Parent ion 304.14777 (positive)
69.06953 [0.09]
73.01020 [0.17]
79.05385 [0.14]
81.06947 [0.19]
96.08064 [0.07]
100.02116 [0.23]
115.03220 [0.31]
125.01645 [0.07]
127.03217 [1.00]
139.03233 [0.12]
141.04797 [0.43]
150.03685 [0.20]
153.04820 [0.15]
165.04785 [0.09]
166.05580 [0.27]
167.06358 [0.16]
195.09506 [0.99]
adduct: [M+H]+
candidate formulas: C16H21N3OS (-0.1 ppm), C10H20F3N3O4 (-0.3 ppm), C15H23ClFNO2 (+1.2 ppm), C11H16F3N7 (-4.7 ppm), C18H22ClNO (+5.0 ppm); 14 CHNOPSFCl formulas within 5 ppm
formula: C16H21N3OS
smiles: Cc1cnc(N2CCC(COc3ncccc3C)CC2)s1
instrument: Orbitrap ID-X
collision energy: 60% (normalized)
